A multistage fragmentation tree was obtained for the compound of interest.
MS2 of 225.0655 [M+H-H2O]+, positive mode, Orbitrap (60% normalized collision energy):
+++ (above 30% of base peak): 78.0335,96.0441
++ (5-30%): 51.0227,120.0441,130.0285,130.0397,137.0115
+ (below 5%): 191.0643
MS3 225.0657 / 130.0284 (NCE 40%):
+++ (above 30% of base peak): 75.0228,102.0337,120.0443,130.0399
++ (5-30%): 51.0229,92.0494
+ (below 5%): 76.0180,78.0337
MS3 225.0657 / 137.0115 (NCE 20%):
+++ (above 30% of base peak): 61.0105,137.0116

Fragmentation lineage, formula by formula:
C13H9N2O2+, minus C5H5NO gives C8H4NO+
- Give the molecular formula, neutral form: C13H10N2O3
- Common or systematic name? 2-[(pyridin-2-yl)carbamoyl]benzoic acid
- In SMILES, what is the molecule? c1(C(=O)Nc2ccccn2)ccccc1C(=O)O
